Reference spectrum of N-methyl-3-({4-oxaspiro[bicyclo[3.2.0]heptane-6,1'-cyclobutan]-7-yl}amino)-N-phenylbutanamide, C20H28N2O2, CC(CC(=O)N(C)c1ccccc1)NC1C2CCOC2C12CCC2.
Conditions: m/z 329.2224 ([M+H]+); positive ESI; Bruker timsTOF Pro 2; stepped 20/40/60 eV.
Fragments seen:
67.055 10 C5H7+
77.039 7 C6H5+
79.055 18 C6H7+
81.070 15 C6H9+
91.055 16 C7H7+
98.097 13 C6H12N+
108.082 8 C7H10N+
109.066 11 C7H9O+
137.097 32 C9H13O+
150.092 31 C9H12NO+
180.139 100 C11H18NO+
329.223 52 C20H29N2O2+
CCS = 184.4
